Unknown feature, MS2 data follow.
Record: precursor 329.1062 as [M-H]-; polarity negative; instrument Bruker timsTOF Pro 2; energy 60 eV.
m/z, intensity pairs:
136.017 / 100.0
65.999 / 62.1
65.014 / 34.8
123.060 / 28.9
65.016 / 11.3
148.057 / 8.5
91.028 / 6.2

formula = C16H15FN4O3
groups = amide, nitrile, benzene ring, pyrimidine, aryl fluoride
smiles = Cc1cc(C(=O)NCCn2cc(C#N)c(=O)[nH]c2=O)cc(C)c1F
